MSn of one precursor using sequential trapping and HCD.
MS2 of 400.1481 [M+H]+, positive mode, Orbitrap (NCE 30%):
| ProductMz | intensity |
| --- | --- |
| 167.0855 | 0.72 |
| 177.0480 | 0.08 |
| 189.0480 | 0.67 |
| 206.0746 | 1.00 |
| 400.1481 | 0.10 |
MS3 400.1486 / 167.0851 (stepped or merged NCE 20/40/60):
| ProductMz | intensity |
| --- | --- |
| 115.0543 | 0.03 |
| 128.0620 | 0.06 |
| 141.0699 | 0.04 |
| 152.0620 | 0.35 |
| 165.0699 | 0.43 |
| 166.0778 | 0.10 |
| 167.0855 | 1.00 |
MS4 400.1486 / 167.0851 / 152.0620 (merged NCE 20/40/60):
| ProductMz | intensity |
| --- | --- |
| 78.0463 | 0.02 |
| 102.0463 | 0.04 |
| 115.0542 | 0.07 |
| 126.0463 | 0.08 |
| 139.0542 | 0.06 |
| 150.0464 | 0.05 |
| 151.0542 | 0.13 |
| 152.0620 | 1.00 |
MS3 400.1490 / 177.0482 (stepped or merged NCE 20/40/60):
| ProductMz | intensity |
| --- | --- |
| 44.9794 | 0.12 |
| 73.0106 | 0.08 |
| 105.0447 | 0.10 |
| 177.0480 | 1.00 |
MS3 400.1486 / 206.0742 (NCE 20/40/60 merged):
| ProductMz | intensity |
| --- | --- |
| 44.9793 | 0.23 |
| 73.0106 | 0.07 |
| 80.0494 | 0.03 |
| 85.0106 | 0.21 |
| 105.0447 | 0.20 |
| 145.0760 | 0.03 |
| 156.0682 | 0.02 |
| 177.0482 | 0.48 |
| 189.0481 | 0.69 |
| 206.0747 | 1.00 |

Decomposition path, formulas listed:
C24H22N3OS+, minus C11H11N3OS gives C13H11+, minus CH3 gives C12H8+
C24H22N3OS+, minus C15H13NO gives C9H9N2S+
C24H22N3OS+, minus C14H10O gives C10H12N3S+
Which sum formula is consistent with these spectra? C24H21N3OS. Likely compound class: Diphenylmethanes. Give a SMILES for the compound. O=C(NCCc1csc(-c2ccccn2)n1)C(c1ccccc1)c1ccccc1.
